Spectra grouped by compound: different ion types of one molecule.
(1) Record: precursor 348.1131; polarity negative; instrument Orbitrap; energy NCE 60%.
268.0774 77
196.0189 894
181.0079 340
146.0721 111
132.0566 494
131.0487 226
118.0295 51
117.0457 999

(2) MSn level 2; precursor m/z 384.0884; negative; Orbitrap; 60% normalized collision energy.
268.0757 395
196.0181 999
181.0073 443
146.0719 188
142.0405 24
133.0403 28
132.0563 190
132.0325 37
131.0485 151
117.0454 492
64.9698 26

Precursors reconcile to 349.1204 from 348.1131 as [M-H]-; 349.1190 from 384.0884 as [M+Cl]-.
1. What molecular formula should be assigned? C15H19N5O3S
2. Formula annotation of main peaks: from the [M+Cl]- precursor, 268.0757 C11H14N3O3S-, 196.0181 C7H6N3O2S-, 181.0073 C7H5N2O2S-, 117.0454 C7H5N2-
3. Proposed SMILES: CC(C)(O)CNS(=O)(=O)c1ccc(C#N)cc1NCc1ccn[nH]1
